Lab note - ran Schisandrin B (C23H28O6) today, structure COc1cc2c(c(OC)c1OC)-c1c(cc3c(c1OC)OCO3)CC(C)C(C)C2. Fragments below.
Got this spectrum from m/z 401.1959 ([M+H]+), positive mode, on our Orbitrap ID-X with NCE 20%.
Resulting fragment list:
273.112 21 C16H17O4+
300.099 206 C17H16O5+
301.107 95 C17H17O5+
331.117 268 C18H19O6+
370.177 56 C22H26O5+
371.185 82 C22H27O5+
386.172 98 C22H26O6+
401.196 999 C23H29O6+
